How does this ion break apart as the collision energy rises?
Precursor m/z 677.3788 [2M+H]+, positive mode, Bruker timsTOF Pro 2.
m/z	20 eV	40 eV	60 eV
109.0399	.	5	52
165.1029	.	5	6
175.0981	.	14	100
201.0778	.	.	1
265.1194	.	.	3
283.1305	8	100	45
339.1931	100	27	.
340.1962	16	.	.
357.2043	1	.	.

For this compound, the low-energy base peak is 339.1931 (C18H23N6O+) and the high-energy base peak is 175.0981 (C9H11N4+).
{"formula": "C18H22N6O", "smiles": "Cc1cc(C(=O)Nc2cccc(-c3ncn(C)n3)c2)nn1C(C)(C)C"}
